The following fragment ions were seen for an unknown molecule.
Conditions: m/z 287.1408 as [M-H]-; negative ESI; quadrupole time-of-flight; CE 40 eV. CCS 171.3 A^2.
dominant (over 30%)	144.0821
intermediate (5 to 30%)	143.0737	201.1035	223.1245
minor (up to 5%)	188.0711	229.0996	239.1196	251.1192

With [M-H]- as the ion type, we get M = 287.1408 + 1.0073 = 288.1481.
Entry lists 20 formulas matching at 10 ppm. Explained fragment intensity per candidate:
C7H22FN6O3P +2.0 ppm, 93%
C16H20N2O3 +2.4 ppm, 98%
C14H17FN6 -6.2 ppm, 93%
The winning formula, C16H20N2O3, shows a +2.4 ppm deviation and RDBE 8.
Assign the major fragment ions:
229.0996 C13H13N2O2-, loss of C3H6O
223.1245 C15H15N2-, loss of CH4O3
201.1035 C12H13N2O-, loss of C4H6O2
144.0821 C10H10N-, loss of C6H9NO3
143.0737 C10H9N-, loss of C6H10NO3
Solution: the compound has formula C16H20N2O3 and SMILES Cc1ccc2[nH]c(C(=O)N3CC(O)CC3CO)cc2c1C.
